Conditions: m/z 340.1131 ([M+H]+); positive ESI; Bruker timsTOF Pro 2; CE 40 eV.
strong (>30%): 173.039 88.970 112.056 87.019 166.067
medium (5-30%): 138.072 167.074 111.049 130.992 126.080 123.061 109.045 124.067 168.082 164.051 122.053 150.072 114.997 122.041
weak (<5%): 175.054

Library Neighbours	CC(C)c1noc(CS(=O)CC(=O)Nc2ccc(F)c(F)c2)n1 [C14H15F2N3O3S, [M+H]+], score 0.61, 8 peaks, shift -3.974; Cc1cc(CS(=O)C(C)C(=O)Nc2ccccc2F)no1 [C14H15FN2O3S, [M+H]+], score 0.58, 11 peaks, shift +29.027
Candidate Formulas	C15H15F6NO (+0.1 ppm), C23H14FNO (-0.4 ppm), C17H22ClNO2S (-0.5 ppm), C15H18FN3O3S (+1.6 ppm), C8H21ClF2N5O3P (+5.8 ppm); 75 CHNOPSFCl formulas within 10 ppm
Formula	C15H18FN3O3S
Fragments	166.067 C9H12NS+, 138.072 C8H9FN+, 112.056 C6H7FN+
Smiles	CC(C)c1noc(CS(=O)C(C)C(=O)Nc2cccc(F)c2)n1
